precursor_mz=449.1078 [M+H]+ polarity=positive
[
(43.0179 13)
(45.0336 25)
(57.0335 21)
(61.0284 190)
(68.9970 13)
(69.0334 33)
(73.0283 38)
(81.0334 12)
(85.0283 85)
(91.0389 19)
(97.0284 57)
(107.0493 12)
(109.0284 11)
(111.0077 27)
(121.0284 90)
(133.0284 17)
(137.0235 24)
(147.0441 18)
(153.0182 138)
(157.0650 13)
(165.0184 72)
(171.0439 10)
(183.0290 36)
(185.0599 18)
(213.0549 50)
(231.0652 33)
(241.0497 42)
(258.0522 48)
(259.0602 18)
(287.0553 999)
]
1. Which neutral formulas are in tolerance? C21H20O11 (-0.1 ppm), C15H19ClF2N8O2S (-0.7 ppm), C18H20F4N4OS2 (-2.1 ppm), C17H28Cl2FO6P (+4.6 ppm); 168 CHNOPSFCl formulas within 5 ppm
2. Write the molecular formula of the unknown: C21H20O11
3. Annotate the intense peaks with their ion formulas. 287.0553 C15H11O6+; 165.0184 C8H5O4+; 153.0182 C7H5O4+; 85.0283 C4H5O2+; 61.0284 C2H5O2+
4. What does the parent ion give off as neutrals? C6H10O5 (an anhydrohexose) to 287.0553
5. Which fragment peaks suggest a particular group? 153.0182 = flavonoid A-ring RDA ion (1,3A+)
6. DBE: 12
7. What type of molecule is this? Flavonoid glycosides
8. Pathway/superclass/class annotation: Shikimates and Phenylpropanoids / Flavonoids / Flavonols
9. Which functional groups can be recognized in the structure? phenol; alcohol; glycoside; benzene ring
10. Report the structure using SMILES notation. O=c1c(OC2OC(CO)C(O)C(O)C2O)c(-c2ccc(O)cc2)oc2cc(O)cc(O)c12
11. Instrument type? Orbitrap ID-X
12. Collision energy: 60% (normalized)
